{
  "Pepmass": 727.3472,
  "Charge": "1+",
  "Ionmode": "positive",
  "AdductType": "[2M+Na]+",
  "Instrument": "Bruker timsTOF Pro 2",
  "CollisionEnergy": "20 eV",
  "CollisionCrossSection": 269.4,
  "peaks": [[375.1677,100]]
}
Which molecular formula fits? C21H24N2O3
